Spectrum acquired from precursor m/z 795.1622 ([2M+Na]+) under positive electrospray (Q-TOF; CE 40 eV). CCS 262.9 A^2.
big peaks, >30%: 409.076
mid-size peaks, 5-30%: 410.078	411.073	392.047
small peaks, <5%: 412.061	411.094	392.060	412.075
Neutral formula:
C18H18N4O2S2
